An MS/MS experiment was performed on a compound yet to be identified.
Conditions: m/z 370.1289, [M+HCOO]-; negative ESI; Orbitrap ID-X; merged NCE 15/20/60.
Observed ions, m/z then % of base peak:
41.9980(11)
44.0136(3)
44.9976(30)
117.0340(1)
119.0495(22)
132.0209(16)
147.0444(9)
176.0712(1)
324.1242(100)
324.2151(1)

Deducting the [M+HCOO]- adduct from the precursor gives 370.1289 - 44.9982 = 325.1307 Da.
Note: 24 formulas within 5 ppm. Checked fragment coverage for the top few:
C14H20ClN5O2 +0.4 ppm, 48%
C13H20N5O3P +1.0 ppm, 48%
C20H20FNS +2.0 ppm, 48%
C19H19NO4 -2.2 ppm, 48%
Candidate C19H19NO4 preferred (-2.2 ppm, RDBE 11); candidates such as C14H20ClN5O2 achieve the same coverage only with more heteroatom kinds.
Interpreting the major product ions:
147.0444 C9H7O2-, loss of C11H13NO4
132.0209 C8H4O2-, loss of C12H16NO4
119.0495 C8H7O-, loss of C12H13NO5
44.0136 CH2NO-, loss of C19H18O5
41.9980 CNO-, loss of C19H20O5; cyanate
Rough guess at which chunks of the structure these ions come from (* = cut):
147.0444 *c1cc2cccc(OC)c2o1
132.0209 *Oc1cccc2cc(*)oc12
119.0495 *CC(O)c1ccccc1
Taken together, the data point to COc1cccc2cc(C(=O)NCCC(O)c3ccccc3)oc12 (C19H19NO4).
